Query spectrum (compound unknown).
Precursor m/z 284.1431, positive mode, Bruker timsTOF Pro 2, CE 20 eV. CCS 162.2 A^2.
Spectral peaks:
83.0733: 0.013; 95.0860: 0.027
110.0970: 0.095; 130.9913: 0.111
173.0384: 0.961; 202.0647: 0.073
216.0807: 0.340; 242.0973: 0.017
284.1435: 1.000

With [M+H-H2O]+ as the ion type, we get M = 284.1431 + 17.0033 = 301.1464.
My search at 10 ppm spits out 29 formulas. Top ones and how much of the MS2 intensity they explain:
C11H17F2N7O +0.4 ppm, 93%
C13H23N3O3S +1.2 ppm, 100%
C11H25FNO5P +3.2 ppm, 92%
The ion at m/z 130.9913 discriminates the candidates: C13H23N3O3S gives C3H3N2O2S+, while C11H17F2N7O offers no subformula.
Top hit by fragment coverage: C13H23N3O3S [+1.2 ppm, RDBE 4]
Fragment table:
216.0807 C8H14N3O2S+, loss of C5H8
202.0647 C7H12N3O2S+, loss of C6H10
173.0384 C6H9N2O2S+, loss of C7H13N
130.9913 C3H3N2O2S+, loss of C10H19N
110.0970 C7H12N+, loss of C6H10N2O2S
Putative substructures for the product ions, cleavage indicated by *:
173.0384 *S(=O)(=O)c1cnn(C(C)C)c1
130.9913 *n1cc(S(*)(=O)=O)cn1
110.0970 *N1CCCC(*)(C)CC1
Our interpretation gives 4-methyl-1-{[1-(propan-2-yl)-1H-pyrazol-4-yl]sulfonyl}azepan-4-ol (C13H23N3O3S): CC(C)n1cc(S(=O)(=O)N2CCCC(C)(O)CC2)cn1
